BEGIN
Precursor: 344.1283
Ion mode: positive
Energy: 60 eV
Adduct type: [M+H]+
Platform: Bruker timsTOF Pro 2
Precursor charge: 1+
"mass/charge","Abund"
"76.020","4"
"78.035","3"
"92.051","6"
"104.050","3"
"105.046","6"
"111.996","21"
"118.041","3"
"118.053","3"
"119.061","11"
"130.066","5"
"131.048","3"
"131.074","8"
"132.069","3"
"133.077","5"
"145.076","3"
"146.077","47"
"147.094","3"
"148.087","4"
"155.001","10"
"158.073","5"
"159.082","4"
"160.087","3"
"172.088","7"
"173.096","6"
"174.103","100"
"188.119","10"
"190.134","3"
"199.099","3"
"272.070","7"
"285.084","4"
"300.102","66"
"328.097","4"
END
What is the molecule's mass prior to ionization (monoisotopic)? 343.1200
Assigned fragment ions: 300.102 C15H15ClN5+, 174.103 C10H12N3+, 111.996 C5H3ClN+
What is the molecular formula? C17H18ClN5O
Structure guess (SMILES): Cc1nn(C)c2nc(C(C)C)cc(C(=O)Nc3ccc(Cl)cn3)c12
